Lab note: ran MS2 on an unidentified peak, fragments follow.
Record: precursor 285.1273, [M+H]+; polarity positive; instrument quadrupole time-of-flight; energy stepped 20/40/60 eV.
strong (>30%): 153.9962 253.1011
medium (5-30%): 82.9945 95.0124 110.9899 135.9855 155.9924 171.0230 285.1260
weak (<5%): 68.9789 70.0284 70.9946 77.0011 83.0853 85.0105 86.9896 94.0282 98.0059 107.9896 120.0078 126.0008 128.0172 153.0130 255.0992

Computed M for [M+H]+: 285.1273 - 1.0073 = 284.1200
My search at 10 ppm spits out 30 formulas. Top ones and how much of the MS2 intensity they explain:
C13H20N2O3S +2.0 ppm, 96%
C8H21ClN6OS +5.0 ppm, 76%
C10H18F2N2O5 +5.8 ppm, 85%
Final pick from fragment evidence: C13H20N2O3S, at +2.0 ppm, RDBE 5.
Assign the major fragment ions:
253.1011 C12H17N2O2S+, loss of methanol (CH4O)
171.0230 C6H7N2O2S+, loss of C7H14O
153.9962 C6H4NO2S+, loss of C7H17NO
135.9855 C6H2NOS+, loss of C7H19NO2
126.0008 C5H4NOS+, loss of C8H17NO2
110.9899 C5H3OS+, loss of C8H18N2O2
95.0124 C5H3O2+, loss of C8H18N2OS
82.9945 C4H3S+, loss of C9H18N2O3
70.0284 C3H4NO+, loss of C10H17NO2S
Substructures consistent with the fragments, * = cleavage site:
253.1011 *CC(CCCC)NC(=O)c1cc(C(N)=O)cs1
171.0230 *NC(=O)c1cc(C(N)=O)cs1
153.9962 *C(=O)c1cc(C(N)=O)cs1
126.0008 *c1cc(C(N)=O)cs1
The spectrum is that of N2-(1-methoxyhexan-2-yl)thiophene-2,4-dicarboxamide, C13H20N2O3S, SMILES CCCCC(COC)NC(=O)c1cc(C(N)=O)cs1.
Note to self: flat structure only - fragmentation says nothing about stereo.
